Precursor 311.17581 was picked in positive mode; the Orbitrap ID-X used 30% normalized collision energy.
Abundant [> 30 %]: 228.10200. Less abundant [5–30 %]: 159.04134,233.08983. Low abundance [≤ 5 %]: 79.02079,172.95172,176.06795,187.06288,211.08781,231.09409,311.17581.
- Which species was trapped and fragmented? [M+H-H2O]+
- Candidate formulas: C19H24N2O3 (+1.2 ppm), C16H28ClF3O (+3.1 ppm), C14H25ClN6O (+3.8 ppm); 19 CHNOPSFCl formulas within 5 ppm
- Top-ranked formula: C19H24N2O3
- Precursor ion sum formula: C19H23N2O2+
- Unsaturation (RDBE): 9
- Structure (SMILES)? COc1ccc2c(c1)c(C(=O)NCC(O)C1CC1)c(C)n2C1CC1
